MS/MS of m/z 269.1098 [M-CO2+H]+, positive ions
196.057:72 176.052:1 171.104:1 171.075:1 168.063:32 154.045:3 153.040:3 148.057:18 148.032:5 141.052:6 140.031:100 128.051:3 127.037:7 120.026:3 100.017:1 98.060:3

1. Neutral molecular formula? C14H14F2N2O4
2. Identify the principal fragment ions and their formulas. 196.057 C10H8F2NO+, 168.063 C9H8F2N+, 148.032 C9H5FO+, 140.031 C7H4F2N+, 127.037 C7H5F2+
3. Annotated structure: CC(C(=O)O)C(=O)NC1CC(=O)N(c2c(F)cccc2F)C1
4. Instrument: Bruker timsTOF Pro 2
5. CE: 40 eV
6. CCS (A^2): 154.0
